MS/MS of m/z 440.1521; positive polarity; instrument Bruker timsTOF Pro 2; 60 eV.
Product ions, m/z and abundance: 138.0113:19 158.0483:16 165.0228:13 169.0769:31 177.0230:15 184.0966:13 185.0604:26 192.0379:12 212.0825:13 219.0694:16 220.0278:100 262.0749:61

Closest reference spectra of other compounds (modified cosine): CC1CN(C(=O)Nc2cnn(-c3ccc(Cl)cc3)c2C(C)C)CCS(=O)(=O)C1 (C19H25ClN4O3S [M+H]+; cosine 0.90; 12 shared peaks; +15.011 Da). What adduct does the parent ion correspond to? [M+H]+. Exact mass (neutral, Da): 439.1445. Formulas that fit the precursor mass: C19H26ClN5O3S (+0.8 ppm), C16H24ClF6N3O2 (-3.0 ppm), C18H23FN5O5P (+6.2 ppm); 218 CHNOPSFCl formulas within 10 ppm. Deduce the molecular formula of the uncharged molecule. C19H26ClN5O3S. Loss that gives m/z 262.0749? C6H14N2O2S. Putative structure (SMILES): CCNS(=O)(=O)C1CCN(C(=O)Nc2cnn(-c3ccccc3Cl)c2C(C)C)C1.
